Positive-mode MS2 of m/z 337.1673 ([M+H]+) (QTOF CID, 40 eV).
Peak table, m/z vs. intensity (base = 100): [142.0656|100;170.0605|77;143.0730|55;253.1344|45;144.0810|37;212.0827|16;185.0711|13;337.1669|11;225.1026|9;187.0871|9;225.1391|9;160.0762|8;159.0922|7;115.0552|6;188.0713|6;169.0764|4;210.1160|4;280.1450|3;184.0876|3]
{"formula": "C19H20N4O2", "smiles": "C1CCN(C(=O)c2cc(C)nc3ccccc23)C(c2noc(C)n2)C1"}
